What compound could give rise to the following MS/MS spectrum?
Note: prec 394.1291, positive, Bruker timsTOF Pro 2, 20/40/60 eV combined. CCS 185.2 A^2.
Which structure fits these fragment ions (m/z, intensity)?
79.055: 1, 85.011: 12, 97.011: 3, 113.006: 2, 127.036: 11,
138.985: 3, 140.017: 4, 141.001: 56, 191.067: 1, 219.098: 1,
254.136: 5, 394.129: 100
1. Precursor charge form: [M+H]+
2. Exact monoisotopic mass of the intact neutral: 393.1210
3. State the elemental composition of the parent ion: C20H22F2NO3S+
4. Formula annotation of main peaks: 254.136 C14H18F2NO+; 141.001 C6H5O2S+; 140.017 C6H6NOS+; 127.036 C7H5F2+; 97.011 C5H5S+
5. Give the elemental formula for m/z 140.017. C6H6NOS+
6. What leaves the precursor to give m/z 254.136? C6H4O2S
7. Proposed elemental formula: C20H21F2NO3S
8. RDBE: 10
9. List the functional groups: carboxylic acid, alcohol, tertiary amine, benzene ring, piperidine, pyrrolidine, thiophene
10. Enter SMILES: O=C(O)c1sccc1CN1C2CCC1CC(O)(Cc1ccc(F)cc1F)C2
